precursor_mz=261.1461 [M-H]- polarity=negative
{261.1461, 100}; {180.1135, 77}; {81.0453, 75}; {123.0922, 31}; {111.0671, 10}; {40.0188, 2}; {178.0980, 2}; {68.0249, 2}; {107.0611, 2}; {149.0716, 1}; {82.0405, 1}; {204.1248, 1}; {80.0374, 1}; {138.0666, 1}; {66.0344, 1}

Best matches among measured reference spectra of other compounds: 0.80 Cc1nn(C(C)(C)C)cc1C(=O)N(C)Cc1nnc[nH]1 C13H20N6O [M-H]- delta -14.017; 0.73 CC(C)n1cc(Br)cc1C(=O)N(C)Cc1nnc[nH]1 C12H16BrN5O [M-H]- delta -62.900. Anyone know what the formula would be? C12H18N6O. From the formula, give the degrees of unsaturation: 7. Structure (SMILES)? n1cn[nH]c1CN(C)C(=O)c1cnn(C(C)C)c1C. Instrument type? Orbitrap ID-X. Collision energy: NCE 20/30/60 merged.
